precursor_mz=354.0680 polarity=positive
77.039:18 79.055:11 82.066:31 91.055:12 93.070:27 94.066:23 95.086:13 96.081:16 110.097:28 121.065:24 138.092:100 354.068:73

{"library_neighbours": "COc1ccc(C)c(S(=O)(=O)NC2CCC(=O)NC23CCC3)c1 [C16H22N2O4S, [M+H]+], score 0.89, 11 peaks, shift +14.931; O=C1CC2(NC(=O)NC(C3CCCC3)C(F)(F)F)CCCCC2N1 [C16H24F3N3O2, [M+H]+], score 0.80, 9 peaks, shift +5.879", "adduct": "[M+H]+", "neutral_mass": "353.0601", "formula": "C15H16ClN3O3S", "fragments": "138.092 C8H12NO+; 121.065 C8H9O+; 110.097 C7H12N+; 96.081 C6H10N+; 94.066 C6H8N+; 93.070 C7H9+; 82.066 C5H8N+; 77.039 C6H5+", "diagnostic_ions": "77.039 = phenyl", "name": "3-chloro-2-cyano-N-{6-oxo-5-azaspiro[3.5]nonan-9-yl}benzene-1-sulfonamide", "smiles": "N#Cc1c(Cl)cccc1S(=O)(=O)NC1CCC(=O)NC12CCC2", "instrument": "Bruker timsTOF Pro 2", "collision_energy": "stepped 20/40/60 eV", "ccs": "172.6"}
